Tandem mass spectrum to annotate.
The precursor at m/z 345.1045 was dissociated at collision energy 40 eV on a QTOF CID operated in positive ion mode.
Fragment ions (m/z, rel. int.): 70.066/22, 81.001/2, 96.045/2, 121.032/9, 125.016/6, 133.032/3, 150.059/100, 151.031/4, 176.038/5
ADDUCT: [M+H]+
FORMULA: C15H21ClN2O3S
GROUPS: urea; benzene ring; pyrrolidine; aryl chloride
SMILES: CS(=O)(=O)C1CCN(C(=O)NCCCc2ccc(Cl)cc2)C1
NAME: N-[3-(4-chlorophenyl)propyl]-3-methanesulfonylpyrrolidine-1-carboxamide
